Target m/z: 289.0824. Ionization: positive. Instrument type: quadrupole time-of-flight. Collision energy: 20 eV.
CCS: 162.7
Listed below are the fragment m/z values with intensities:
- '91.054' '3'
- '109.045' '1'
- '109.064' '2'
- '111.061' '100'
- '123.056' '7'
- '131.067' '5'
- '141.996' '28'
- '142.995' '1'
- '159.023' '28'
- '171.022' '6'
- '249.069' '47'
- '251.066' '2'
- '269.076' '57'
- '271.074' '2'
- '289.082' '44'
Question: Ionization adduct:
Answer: [M+H-H2O]+
Question: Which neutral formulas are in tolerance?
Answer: C12H16F2N2O3S (+2.3 ppm), C11H21ClF2O3S (-3.6 ppm), C6H17Cl2FN8O (-9.6 ppm); 64 CHNOPSFCl formulas within 10 ppm
Question: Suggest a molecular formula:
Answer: C12H16F2N2O3S
Question: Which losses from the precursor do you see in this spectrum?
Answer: FH (hydrogen fluoride) to 269.076
Question: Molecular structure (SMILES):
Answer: C1CC(O)(CNC(=O)c2cc(OC)ns2)CCC1(F)F
